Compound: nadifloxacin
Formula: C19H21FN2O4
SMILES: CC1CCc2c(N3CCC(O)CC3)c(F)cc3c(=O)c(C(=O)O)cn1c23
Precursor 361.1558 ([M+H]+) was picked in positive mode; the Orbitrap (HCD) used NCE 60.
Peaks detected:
intense (above 30% of base peak):
257.0719,283.0877,301.0983,361.1555
moderate (5-30%):
55.0541,161.0508,189.0822,215.0979,229.0405,259.0875,261.0667,271.0874,275.0826,299.1190,325.1348,343.1452
